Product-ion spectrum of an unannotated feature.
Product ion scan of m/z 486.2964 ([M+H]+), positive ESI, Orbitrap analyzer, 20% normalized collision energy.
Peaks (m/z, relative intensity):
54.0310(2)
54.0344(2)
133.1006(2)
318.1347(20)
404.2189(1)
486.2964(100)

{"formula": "C28H35N7O", "groups": "amide, tertiary amine, benzene ring, piperazine, pyrazole", "smiles": "Cc1ccc(-c2cc3c4nnc(CCC(=O)N5CCN(C6CCCCC6)CC5)n4ccn3n2)cc1C"}
